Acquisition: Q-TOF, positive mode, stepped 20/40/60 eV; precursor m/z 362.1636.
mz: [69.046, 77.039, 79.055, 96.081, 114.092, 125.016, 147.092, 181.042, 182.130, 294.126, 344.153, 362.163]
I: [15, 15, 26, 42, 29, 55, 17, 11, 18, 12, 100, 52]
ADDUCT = [M+H]+
FORMULA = C19H24ClN3O2
SMILES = O=C(CCCc1ccccc1Cl)NC1CC(Cn2cccn2)CC1O
